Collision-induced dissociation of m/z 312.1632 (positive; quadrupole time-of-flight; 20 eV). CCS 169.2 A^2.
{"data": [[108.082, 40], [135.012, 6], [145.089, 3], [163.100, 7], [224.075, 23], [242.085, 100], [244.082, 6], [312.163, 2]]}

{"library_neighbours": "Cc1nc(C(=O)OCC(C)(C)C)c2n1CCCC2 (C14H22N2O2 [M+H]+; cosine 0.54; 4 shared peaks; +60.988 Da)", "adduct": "[M+H]+", "candidate_formulas": "C16H25NO3S (+1.3 ppm), C13H23F2NO5 (+4.8 ppm), C12H24F2N3O2P (-4.8 ppm); 25 CHNOPSFCl formulas within 10 ppm", "formula": "C16H25NO3S", "fragments": "242.085 C11H16NO3S+; 224.075 C11H14NO2S+; 108.082 C7H10N+", "name": "2-methanesulfonyl-N-(3-methylphenyl)-N-(pentan-3-yl)propanamide", "smiles": "CCC(CC)N(C(=O)C(C)S(C)(=O)=O)c1cccc(C)c1"}
